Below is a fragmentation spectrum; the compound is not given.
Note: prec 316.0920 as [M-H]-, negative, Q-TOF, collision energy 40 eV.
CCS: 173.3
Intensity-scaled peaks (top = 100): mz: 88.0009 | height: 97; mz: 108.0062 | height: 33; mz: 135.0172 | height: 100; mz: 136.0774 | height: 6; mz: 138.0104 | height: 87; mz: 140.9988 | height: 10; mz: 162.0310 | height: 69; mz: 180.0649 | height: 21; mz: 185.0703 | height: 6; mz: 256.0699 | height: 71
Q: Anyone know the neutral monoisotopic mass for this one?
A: 317.0987
Q: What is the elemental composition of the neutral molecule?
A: C13H14F3N3O3
Q: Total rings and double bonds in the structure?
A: 7
Q: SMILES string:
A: C1C(C(=O)O)CC2C1CC2NC(=O)c1[nH]ncc1C(F)(F)F
Q: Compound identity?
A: rac-(1R,5R,6S)-6-[4-(trifluoromethyl)-1H-pyrazole-5-amido]bicyclo[3.2.0]heptane-3-carboxylic acid
